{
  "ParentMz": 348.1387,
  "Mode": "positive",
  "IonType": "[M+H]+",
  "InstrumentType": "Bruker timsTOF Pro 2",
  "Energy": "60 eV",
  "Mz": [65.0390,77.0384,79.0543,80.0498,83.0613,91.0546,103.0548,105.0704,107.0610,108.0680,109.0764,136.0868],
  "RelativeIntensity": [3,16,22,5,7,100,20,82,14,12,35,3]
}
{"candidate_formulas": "C14H22FN3O4S (-0.2 ppm), C17H21N3O3S (+3.1 ppm), C12H28Cl2N3O2P (+5.2 ppm), C12H21F4N3O2S (+6.8 ppm); 72 CHNOPSFCl formulas within 10 ppm", "formula": "C17H21N3O3S", "fragments": "109.0764 C6H9N2+; 105.0704 C8H9+; 91.0546 C7H7+", "diagnostic_ions": "91.0546 = benzyl/tropylium, 77.0384 = phenyl", "groups": "amide, sulfone, benzene ring, pyrazole", "smiles": "O=S1(=O)CCN(C(=O)CCc2ccccc2)C(c2cnn(C)c2)C1", "name": "3-(1-methyl-1H-pyrazol-4-yl)-4-(3-phenylpropanoyl)-1lambda6-thiomorpholine-1,1-dione"}
